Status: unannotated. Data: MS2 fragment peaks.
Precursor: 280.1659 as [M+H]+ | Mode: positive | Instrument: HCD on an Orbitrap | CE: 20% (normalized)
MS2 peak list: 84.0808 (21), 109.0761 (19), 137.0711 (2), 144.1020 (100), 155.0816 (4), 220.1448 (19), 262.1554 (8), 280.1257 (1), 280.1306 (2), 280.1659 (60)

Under [M+H]+, neutral M equals 280.1659 - 1.0073 = 279.1586 Da.
Only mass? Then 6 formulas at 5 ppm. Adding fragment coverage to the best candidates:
C14H21N3O3 +1.2 ppm, 100%
C11H22FN3O4 -2.9 ppm, 70%
C8H22N7O2P +4.9 ppm, 94%
Selected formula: C14H21N3O3 (error +1.2 ppm, RDBE 6).
Going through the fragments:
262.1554 C14H20N3O2+, loss of water (H2O)
220.1448 C12H18N3O+, loss of acetic acid (C2H4O2)
144.1020 C7H14NO2+, loss of C7H8N2O
109.0761 C6H9N2+, loss of C8H13NO3
84.0808 C5H10N+, loss of C9H12N2O3; tetrahydropyridinium (piperidine type)
The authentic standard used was 2-{1-[2-(3,5-dimethyl-1H-pyrazol-4-yl)acetyl]piperidin-2-yl}acetic acid, C14H21N3O3, SMILES Cc1n[nH]c(C)c1CC(=O)N1CCCCC1CC(=O)O.
